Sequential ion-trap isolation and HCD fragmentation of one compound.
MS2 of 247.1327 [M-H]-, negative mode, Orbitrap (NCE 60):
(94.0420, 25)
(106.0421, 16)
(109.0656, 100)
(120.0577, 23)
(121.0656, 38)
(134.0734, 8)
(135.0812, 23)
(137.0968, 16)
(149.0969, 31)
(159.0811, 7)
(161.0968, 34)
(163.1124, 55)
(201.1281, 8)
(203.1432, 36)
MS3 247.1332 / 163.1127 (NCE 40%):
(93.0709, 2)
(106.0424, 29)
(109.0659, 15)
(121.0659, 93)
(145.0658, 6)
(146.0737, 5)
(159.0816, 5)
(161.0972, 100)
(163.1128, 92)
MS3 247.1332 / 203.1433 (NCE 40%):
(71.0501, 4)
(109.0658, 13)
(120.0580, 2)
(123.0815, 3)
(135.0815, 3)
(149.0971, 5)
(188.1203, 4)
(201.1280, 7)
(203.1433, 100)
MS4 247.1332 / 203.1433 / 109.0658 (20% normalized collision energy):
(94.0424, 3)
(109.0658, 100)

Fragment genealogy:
C15H19O3-, minus C4H4O2 gives C11H15O-
C15H19O3-, minus CO2 gives C14H19O-, minus C7H10 gives C7H9O-
Formula: C15H20O3
Smiles: C=C(C(=O)O)C1CCC(C)C2CC(=O)C(C)=C2C1
Name: Rupestonic acid
Main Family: Asteraceae
